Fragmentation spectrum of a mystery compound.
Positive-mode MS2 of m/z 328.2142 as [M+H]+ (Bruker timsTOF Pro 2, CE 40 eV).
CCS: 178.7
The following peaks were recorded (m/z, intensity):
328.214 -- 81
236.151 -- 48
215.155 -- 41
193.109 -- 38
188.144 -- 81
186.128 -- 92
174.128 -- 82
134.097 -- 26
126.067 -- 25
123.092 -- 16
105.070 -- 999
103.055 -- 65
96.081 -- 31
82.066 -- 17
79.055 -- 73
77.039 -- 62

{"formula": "C18H25N5O", "smiles": "CC(C(=O)NCC1CCN(CCc2ccccc2)C1)n1cncn1"}
